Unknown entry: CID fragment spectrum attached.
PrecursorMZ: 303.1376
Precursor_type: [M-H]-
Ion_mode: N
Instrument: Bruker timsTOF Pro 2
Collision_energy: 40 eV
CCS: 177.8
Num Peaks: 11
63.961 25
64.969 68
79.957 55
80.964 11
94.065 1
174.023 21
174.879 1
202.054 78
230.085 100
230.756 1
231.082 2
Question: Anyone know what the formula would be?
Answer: C13H24N2O4S
Question: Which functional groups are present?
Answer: carboxylic acid, sulfonamide
Question: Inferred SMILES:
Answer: C1CCC1C(C1CCC1)C(NS(=O)(=O)N(C)C)C(=O)O
Question: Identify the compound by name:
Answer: 3,3-dicyclobutyl-2-[(dimethylsulfamoyl)amino]propanoic acid
